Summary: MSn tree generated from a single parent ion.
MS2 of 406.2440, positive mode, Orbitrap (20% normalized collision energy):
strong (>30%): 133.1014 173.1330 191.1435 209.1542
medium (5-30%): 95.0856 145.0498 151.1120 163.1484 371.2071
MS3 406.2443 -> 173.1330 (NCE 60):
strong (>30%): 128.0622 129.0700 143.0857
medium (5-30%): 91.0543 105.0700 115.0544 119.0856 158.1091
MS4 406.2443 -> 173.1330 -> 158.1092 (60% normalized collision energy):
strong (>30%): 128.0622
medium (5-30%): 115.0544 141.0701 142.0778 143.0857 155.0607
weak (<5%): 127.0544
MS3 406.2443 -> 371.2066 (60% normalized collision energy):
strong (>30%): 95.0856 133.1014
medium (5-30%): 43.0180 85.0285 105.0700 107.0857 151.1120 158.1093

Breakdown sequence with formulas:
C19H36NO8+ -(C6H19NO8)-> C13H17+ -(CH3)-> C12H14+
C19H36NO8+ -(H5NO)-> C19H31O7+
adduct	[M+NH4]+
formula	C19H32O8
class	Prenol lipids / Terpene glycosides
smiles	CC(=O)CCC1=C(C)C(OC2OC(CO)C(O)C(O)C2O)C(O)CC1(C)C
